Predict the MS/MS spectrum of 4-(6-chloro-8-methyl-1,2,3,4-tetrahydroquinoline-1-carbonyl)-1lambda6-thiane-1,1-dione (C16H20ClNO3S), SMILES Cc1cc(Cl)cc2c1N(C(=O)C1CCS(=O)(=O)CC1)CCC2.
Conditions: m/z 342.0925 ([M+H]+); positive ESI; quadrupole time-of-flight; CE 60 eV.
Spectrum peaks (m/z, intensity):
major [>30%]: [67.055 [C5H7+],133.032 [C5H9O2S+],154.042 [C8H9ClN+]]
moderate [5-30%]: [65.039 [C5H5+],69.070 [C5H9+],130.066 [C9H8N+],131.074 [C9H9N+],132.081 [C9H10N+],144.081 [C10H10N+],145.090 [C10H11N+],146.097 [C10H12N+],147.105 [C10H13N+],180.058 [C10H11ClN+],181.066 [C13H9O+]]
minor [<5%]: [117.058 [C8H7N+],173.085 [C11H11NO+]]
CCS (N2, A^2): 174.8
